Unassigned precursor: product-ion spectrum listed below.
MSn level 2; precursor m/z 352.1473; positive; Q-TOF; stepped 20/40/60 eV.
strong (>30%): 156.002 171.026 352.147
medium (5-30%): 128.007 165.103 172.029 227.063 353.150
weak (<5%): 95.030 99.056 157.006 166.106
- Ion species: [M+H]+
- Calculate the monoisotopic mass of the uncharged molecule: 351.1394
- Fragment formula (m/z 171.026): C8H5F2O2+
- What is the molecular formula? C17H19F2N3O3
- Compute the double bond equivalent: 9
- Write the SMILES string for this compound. COc1c(F)ccc(F)c1C(=O)NC1CCC(Cc2nnc(C)o2)C1
- Structure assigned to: 3,6-difluoro-2-methoxy-N-[(1S,3R)-3-[(5-methyl-1,3,4-oxadiazol-2-yl)methyl]cyclopentyl]benzamide
